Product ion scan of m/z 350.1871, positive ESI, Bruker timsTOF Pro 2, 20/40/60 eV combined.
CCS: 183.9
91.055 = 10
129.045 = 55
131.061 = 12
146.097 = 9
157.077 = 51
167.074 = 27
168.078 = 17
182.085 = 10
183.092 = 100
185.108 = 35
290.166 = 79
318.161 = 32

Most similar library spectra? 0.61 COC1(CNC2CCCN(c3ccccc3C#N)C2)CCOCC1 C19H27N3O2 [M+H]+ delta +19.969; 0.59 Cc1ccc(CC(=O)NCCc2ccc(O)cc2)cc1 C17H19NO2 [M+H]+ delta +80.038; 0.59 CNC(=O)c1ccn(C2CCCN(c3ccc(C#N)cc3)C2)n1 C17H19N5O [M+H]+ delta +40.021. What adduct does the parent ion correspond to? [M+H]+. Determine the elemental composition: C21H23N3O2. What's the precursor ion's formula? C21H24N3O2+. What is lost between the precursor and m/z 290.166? C2H4O2. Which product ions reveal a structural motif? 91.055 = benzyl/tropylium. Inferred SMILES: COC(C(=O)NC1CCN(c2ccccc2C#N)CC1)c1ccccc1.
